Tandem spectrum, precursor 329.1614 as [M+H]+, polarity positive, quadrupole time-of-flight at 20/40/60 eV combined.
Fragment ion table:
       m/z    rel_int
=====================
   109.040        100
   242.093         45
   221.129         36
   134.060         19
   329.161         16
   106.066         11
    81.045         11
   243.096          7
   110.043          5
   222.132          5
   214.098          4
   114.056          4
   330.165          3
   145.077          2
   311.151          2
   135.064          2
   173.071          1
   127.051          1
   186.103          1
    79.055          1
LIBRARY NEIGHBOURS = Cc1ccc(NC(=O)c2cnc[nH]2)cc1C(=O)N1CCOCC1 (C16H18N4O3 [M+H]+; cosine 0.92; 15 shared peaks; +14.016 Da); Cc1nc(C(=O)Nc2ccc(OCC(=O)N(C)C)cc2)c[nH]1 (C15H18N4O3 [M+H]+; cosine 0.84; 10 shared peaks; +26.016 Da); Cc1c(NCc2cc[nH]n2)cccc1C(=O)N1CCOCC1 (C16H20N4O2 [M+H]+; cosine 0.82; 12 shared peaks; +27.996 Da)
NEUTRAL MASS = 328.1535
CANDIDATE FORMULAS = C14H21FN4O4 (-1.7 ppm), C17H20N4O3 (+1.8 ppm), C14H30ClO4P (-8.8 ppm), C14H21F5N2O (-10.0 ppm); 45 CHNOPSFCl formulas within 10 ppm
FORMULA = C17H20N4O3
NEUTRAL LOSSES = C4H9NO (morpholine) to 242.093
RDBE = 10
GROUPS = amide; benzene ring; morpholine; imidazole
SMILES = Cc1nc(C(=O)Nc2ccc(C)c(C(=O)N3CCOCC3)c2)c[nH]1
